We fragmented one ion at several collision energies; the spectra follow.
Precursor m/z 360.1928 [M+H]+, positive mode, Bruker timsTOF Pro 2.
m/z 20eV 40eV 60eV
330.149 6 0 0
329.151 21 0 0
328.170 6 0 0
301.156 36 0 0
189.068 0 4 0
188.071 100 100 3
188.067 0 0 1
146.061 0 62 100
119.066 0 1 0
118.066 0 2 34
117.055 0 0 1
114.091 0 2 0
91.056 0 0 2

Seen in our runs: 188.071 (C11H10NO2+) tops the low-energy scan, 146.061 (C9H8NO+) tops the high-energy scan.
Major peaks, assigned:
329.151 C18H21N2O4+; 301.156 C17H21N2O3+; 188.071 C11H10NO2+; 146.061 C9H8NO+; 118.066 C8H8N+
Composition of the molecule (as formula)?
C19H25N3O4
Give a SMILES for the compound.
CNC(=O)C1(COC)CCCN1C(=O)c1ccc2c(c1)CCN2C(C)=O
